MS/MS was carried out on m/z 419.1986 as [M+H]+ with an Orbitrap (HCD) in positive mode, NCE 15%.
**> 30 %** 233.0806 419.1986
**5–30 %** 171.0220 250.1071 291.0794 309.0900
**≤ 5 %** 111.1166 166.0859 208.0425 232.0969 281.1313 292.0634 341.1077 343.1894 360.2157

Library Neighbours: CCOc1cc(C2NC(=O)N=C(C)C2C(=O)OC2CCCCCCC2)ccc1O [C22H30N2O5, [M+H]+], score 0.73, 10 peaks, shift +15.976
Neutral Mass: 418.1926
Formula: C22H30N2O4S
Fragments: 360.2157 C21H30NO4+; 343.1894 C21H27O4+; 309.0900 C14H17N2O4S+; 291.0794 C14H15N2O3S+; 250.1071 C13H16NO4+; 233.0806 C13H13O4+; 208.0425 C10H10NO2S+; 171.0220 C6H7N2O2S+
Rdbe: 9
Smiles: O(C(=O)C1=C(C)NC(=S)NC1c1cc(OC)ccc1OC)C1CCC(C)C(C)C1
